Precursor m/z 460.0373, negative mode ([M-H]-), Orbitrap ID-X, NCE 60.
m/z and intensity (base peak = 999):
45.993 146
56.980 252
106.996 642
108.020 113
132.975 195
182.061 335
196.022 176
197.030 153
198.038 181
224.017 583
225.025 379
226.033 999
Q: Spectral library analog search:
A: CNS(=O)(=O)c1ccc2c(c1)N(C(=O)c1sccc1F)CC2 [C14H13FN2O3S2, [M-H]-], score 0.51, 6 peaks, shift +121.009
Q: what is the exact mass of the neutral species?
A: 461.0464
Q: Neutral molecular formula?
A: C18H15N5O6S2
Q: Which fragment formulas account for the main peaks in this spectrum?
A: 132.975 C7HOS-, 108.020 C4H2N3O-, 106.996 C6H3S-, 45.993 NO2-
Q: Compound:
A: Necrosulfonamide
Q: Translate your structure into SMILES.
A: COc1nccnc1NS(=O)(=O)c1ccc(NC(=O)C=Cc2ccc([N+](=O)[O-])s2)cc1
